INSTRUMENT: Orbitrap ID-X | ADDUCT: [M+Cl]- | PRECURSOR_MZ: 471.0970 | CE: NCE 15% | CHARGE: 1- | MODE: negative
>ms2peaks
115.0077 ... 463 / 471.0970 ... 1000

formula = C22H25ClO7
precursor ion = C22H25Cl2O7-
